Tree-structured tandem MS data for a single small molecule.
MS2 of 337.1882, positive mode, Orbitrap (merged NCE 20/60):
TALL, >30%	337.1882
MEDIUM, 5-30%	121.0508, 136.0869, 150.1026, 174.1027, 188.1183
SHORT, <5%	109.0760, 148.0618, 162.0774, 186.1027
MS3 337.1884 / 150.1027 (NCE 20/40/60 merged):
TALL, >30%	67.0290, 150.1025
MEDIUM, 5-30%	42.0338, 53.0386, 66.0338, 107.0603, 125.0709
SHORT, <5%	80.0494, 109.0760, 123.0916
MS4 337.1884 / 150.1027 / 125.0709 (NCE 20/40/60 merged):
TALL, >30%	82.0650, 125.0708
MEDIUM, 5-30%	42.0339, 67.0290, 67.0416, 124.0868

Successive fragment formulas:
C17H21N8+, minus C9H9N5 gives C8H12N3+
1. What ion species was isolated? [M+H]+
2. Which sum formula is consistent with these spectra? C17H20N8
3. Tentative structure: Cc1cc(C)nc(N2CC3CN(c4ccc5nncn5n4)CC3C2)n1
